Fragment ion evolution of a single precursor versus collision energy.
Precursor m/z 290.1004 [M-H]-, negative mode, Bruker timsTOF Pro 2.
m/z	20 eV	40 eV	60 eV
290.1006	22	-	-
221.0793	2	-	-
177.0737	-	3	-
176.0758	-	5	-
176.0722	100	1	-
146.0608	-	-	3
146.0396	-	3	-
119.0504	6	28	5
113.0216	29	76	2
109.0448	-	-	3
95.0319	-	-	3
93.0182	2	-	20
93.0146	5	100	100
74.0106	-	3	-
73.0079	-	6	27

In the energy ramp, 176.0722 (C10H10NO2-) starts as the base peak and 93.0146 (C6H2F-) ends as it.
Major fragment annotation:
176.0722 C10H10NO2-, 119.0504 C8H7O-, 113.0216 C6H3F2-, 93.0146 C6H2F-, 73.0079 C6H-
Molecular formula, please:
C16H15F2NO2
Report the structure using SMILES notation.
c1(CCCNC(=O)c2ccc(F)cc2F)ccc(O)cc1
Assigned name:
2,4-difluoro-N-[3-(4-hydroxyphenyl)propyl]benzamide
